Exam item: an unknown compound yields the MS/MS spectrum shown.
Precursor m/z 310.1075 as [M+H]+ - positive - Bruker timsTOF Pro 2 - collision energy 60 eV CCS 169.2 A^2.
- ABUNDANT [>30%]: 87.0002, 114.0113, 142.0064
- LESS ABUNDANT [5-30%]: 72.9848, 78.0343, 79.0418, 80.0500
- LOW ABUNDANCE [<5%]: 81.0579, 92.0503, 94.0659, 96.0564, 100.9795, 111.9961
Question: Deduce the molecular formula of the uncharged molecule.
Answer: C13H16ClN5O2
Question: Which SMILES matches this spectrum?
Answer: O=C(c1cc(Cl)cn1C)N1CC(OC)C(c2c[nH]nn2)C1
